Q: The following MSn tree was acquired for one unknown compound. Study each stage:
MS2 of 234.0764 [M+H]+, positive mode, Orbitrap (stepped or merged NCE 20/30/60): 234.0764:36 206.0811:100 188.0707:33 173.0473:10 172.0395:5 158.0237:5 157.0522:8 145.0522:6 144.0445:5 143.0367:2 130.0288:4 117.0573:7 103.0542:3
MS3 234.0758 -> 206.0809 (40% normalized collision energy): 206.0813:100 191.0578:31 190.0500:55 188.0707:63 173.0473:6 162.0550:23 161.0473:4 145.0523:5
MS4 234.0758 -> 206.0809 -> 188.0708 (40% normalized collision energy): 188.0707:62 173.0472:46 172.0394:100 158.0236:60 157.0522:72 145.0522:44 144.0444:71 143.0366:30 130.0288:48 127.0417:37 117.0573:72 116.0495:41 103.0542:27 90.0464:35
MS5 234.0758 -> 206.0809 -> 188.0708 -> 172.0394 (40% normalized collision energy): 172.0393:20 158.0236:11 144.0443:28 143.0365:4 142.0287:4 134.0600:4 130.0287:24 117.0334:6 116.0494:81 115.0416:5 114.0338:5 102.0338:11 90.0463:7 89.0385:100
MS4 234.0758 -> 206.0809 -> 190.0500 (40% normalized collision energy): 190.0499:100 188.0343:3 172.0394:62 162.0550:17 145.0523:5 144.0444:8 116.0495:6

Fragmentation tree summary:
C12H12NO4+ -(CO)-> C11H12NO3+ -(H2O)-> C11H10NO2+ -(CH4)-> C10H6NO2+
C12H12NO4+ -(CO)-> C11H12NO3+ -(CH4)-> C10H8NO3+
- State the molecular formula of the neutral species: C12H11NO4
- SMILES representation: COc1cc2ccc(C(=O)O)nc2cc1OC
